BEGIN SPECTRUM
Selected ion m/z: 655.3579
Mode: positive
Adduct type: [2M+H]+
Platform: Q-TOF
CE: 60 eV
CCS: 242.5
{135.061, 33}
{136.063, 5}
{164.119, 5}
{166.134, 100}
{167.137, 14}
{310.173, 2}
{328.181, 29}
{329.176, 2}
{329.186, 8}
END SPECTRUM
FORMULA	C19H22FN3O
PRECURSOR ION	C38H45F2N6O2+
FRAGMENTS	164.119 C9H14N3+; 135.061 C9H8F+
SMILES	c1cc2c(cc1F)CCC2C(=O)N1CCC(c2cc(C)n[nH]2)CC1
